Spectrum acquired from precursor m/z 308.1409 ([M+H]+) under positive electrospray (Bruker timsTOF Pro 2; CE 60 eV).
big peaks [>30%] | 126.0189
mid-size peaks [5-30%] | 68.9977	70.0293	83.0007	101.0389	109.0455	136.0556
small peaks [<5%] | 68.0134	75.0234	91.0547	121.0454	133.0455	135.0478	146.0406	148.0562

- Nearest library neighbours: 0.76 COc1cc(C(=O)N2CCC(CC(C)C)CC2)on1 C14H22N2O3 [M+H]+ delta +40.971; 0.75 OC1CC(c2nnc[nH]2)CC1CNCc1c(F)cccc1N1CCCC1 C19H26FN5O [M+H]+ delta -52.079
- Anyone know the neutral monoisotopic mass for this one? 307.1332
- Molecular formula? C15H18FN3O3
- Which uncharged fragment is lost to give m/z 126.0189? C10H15FN2
- Sum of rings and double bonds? 8
- What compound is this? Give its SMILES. COc1cc(C(=O)NCC(c2cccc(F)c2)N(C)C)on1
- Structure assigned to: N-[2-(dimethylamino)-2-(3-fluorophenyl)ethyl]-3-methoxy-1,2-oxazole-5-carboxamide
